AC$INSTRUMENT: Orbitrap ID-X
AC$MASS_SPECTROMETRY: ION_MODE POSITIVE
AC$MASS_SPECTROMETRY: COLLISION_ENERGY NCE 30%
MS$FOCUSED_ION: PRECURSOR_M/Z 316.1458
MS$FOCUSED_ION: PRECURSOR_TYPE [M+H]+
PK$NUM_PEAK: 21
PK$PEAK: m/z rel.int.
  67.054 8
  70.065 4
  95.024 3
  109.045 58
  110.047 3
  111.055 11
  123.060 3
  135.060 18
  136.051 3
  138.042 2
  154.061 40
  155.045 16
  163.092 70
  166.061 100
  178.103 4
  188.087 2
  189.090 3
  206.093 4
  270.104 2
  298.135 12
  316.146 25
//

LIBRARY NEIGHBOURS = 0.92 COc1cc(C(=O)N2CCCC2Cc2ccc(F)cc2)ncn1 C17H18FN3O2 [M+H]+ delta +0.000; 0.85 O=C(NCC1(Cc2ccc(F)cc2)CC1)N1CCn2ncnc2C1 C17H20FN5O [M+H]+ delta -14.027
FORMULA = C17H18FN3O2
RDBE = 10
SMILES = COc1nccc(C(=O)N2CCCC2Cc2cccc(F)c2)n1
